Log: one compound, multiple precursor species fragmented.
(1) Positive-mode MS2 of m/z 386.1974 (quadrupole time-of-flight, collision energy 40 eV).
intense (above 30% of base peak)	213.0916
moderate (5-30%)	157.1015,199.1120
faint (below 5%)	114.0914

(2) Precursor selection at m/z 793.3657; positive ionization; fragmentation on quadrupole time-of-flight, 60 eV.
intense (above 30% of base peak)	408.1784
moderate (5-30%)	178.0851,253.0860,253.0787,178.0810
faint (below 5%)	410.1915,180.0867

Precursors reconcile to 385.1901 from 386.1974 as [M+H]+; 385.1882 from 793.3657 as [2M+Na]+.
{"formula": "C22H27NO5", "fragments": "from the [2M+Na]+ precursor, 408.1784 C22H27NNaO5+, 253.0860 C16H13O3+, 178.0851 C10H12NO2+", "smiles": "CC(C)c1cccc(-c2ccc(C(=O)N(CCC(=O)O)C3CCOCC3)o2)c1", "name": "3-[N-(oxan-4-yl)-1-{5-[3-(propan-2-yl)phenyl]furan-2-yl}formamido]propanoic acid"}
